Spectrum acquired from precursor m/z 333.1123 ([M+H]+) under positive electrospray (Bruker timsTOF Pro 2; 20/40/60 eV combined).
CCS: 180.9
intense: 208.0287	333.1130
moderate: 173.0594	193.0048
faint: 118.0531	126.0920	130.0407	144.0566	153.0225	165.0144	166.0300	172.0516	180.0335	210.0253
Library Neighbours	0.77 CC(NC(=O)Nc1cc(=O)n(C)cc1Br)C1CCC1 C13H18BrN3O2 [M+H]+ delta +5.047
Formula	C16H17ClN4O2
Fragments	193.0048 C10H6ClO2+
Groups	amide, benzene ring, aryl chloride
Smiles	Nc1nccnc1C(=O)NC1(Cc2ccc(Cl)cc2)CCOC1
Name	3-amino-N-{3-[(4-chlorophenyl)methyl]oxolan-3-yl}pyrazine-2-carboxamide
